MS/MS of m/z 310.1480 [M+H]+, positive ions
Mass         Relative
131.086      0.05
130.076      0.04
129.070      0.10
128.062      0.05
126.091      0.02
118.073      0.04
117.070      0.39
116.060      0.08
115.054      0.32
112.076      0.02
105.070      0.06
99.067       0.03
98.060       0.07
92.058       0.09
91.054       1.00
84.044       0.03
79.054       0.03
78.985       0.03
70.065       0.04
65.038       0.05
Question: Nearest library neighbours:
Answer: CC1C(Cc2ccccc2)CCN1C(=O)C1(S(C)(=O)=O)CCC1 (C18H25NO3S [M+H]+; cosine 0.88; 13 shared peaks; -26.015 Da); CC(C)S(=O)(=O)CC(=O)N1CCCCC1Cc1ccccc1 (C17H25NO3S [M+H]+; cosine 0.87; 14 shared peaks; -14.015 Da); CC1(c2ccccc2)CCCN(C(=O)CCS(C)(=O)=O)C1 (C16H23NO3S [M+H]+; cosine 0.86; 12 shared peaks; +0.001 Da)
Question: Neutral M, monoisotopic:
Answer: 309.1399
Question: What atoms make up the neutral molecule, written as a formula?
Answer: C16H23NO3S
Question: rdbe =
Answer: 6
Question: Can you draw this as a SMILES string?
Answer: CC(C(=O)N1CCCC1CCc1ccccc1)S(C)(=O)=O
Question: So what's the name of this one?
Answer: 2-methanesulfonyl-1-[2-(2-phenylethyl)pyrrolidin-1-yl]propan-1-one
Question: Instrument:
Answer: Bruker timsTOF Pro 2
Question: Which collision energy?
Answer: 60 eV
Question: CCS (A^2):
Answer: 163.3
